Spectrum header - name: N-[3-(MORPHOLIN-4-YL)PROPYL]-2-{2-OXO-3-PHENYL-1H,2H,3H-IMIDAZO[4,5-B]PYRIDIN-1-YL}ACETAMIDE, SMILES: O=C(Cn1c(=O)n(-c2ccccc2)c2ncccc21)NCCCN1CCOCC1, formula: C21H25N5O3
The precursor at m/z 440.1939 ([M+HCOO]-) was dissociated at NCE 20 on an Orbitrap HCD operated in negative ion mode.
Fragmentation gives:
large (>30%): 44.9977; 224.0820 [C13H10N3O-]; 394.1877 [C21H24N5O3-]
